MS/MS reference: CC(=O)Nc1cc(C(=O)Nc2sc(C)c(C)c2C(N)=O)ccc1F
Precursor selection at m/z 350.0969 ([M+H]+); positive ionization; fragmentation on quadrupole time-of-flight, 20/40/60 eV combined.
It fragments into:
Peak m/z  relative abundance  label
90.0334  87  C6H4N+
110.0401  526  C6H5FN+
138.0353  291  C7H5FNO+
152.0500  81
180.0460  1000  C9H7FNO2+
181.0450  94
333.0578  114  C15H12FN3O3S+
333.0698  751  C16H14FN2O3S+
